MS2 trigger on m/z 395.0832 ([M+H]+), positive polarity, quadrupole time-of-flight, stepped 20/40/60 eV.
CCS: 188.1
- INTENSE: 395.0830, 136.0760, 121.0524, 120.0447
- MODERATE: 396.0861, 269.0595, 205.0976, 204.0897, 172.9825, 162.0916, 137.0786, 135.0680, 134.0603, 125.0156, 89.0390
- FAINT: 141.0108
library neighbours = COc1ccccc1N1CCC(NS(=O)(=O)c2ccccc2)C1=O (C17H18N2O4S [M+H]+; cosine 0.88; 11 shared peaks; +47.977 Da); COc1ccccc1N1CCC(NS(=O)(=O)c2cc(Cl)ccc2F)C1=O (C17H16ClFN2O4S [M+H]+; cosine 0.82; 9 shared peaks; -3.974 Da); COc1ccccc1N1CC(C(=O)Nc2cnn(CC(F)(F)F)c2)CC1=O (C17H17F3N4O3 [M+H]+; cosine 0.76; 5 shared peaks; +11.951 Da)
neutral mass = 394.0754
candidate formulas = C18H19ClN2O4S (+1.3 ppm), C11H16ClF5N6S (-1.7 ppm), C17H16F2N4OS2 (+6.5 ppm); 212 CHNOPSFCl formulas within 10 ppm
formula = C18H19ClN2O4S
fragments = 205.0976 C11H13N2O2+, 172.9825 C7H6ClOS+, 136.0760 C8H10NO+, 125.0156 C7H6Cl+, 120.0447 C7H6NO+
smiles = C1CN(c2ccccc2OC)C(=O)C1NS(=O)(=O)c1ccc(C)cc1Cl
